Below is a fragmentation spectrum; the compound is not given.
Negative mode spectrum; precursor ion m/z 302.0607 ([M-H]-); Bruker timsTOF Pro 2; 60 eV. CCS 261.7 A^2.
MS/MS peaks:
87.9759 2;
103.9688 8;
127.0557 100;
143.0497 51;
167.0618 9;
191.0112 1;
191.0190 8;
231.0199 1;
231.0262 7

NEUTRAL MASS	303.0678
FORMULA	C14H13N3O3S
RDBE	10
SMILES	CCc1nc(NS(=O)(=O)c2ccc3ccccc3c2)no1
